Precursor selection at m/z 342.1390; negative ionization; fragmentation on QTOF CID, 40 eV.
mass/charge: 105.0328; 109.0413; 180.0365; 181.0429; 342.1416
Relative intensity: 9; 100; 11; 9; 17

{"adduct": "[M-H]-", "formula": "C17H21N5OS", "fragments": "181.0429 C8H9N2OS-", "smiles": "O=C(Nc1nc(CN2CCN(c3ccccn3)CC2)cs1)C1CC1"}
